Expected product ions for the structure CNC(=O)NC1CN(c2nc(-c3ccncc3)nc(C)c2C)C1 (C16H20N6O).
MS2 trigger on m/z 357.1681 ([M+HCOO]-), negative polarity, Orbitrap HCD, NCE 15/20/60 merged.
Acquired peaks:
abundant (>30%) | 44.9979
less abundant (5-30%) | 61.9880, 311.1624
low abundance (<5%) | 199.0997, 254.1407
